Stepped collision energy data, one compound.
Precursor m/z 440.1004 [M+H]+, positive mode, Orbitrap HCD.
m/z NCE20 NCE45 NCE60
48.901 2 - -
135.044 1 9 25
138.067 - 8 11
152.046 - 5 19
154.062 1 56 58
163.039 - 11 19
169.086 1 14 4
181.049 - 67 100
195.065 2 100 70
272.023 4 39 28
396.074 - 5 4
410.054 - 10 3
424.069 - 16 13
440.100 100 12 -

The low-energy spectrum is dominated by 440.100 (C22H19ClN3O5+), the high-energy spectrum by 181.049 (C9H9O4+).
{"fragments": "424.069 C21H15ClN3O5+, 272.023 C13H7ClN3O2+, 195.065 C10H11O4+, 181.049 C9H9O4+, 169.086 C9H13O3+, 163.039 C9H7O3+, 135.044 C8H7O2+", "formula": "C22H18ClN3O5", "smiles": "COc1cc(C(=O)Nc2ccc(Cl)c(-c3nc4ncccc4o3)c2)cc(OC)c1OC"}
